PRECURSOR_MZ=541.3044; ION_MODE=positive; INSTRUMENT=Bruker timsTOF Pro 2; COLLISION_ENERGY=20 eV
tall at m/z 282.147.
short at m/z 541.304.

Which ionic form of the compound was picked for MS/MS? [2M+Na]+. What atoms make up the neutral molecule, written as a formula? C16H21NO2.
